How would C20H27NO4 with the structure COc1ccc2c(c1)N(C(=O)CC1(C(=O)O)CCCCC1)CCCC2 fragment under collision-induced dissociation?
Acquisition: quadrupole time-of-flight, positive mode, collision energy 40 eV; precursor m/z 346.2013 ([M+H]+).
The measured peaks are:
above 30% of base peak: 135.0813. 5-30%: 161.0968 300.1966. below 5%: 176.1076 178.1233.
CCS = 175.6
